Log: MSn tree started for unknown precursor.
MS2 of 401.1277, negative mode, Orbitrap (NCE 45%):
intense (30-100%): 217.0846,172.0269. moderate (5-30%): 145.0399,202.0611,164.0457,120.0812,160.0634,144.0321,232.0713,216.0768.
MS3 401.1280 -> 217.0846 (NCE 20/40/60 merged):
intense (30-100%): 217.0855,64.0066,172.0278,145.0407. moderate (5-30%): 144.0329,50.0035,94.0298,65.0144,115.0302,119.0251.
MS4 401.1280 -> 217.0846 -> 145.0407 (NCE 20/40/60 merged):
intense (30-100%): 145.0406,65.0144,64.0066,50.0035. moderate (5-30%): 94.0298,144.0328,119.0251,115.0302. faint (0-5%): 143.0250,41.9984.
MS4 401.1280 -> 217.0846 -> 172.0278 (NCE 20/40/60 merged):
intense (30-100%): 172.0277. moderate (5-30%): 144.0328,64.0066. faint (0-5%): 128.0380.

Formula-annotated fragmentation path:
C19H21N4O4S- -(C8H10NO2S)-> C11H11N3O2- -(C3H6NO)-> C8H5N2O-
C19H21N4O4S- -(C8H10NO2S)-> C11H11N3O2- -(C2H7N)-> C9H4N2O2-
Q: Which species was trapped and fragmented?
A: [M-H]-
Q: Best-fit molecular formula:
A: C19H22N4O4S
Q: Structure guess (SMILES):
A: CCN(c1ccccc1)S(=O)(=O)c1cc(-c2[nH]ncc2C(=O)N(C)C)oc1C
Q: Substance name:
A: 5-{4-[ETHYL(PHENYL)SULFAMOYL]-5-METHYLFURAN-2-YL}-N,N-DIMETHYL-1H-PYRAZOLE-4-CARBOXAMIDE
